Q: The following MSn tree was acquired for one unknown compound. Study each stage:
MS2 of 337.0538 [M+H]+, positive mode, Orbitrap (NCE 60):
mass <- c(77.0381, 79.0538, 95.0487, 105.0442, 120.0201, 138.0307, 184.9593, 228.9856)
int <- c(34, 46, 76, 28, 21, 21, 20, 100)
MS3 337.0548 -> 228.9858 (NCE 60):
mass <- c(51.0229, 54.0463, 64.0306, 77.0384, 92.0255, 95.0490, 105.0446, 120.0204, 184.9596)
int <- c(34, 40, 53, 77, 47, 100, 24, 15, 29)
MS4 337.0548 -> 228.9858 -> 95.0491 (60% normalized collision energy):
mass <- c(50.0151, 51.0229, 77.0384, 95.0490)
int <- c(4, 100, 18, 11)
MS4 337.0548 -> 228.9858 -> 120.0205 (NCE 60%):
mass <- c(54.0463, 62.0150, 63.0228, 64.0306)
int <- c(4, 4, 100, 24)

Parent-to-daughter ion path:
C15H18BrN2O2+ -(C6H8N2)-> C9H10BrO2+
FORMULA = C15H17BrN2O2
SMILES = COc1cc(CNCc2ccncc2)cc(Br)c1OC
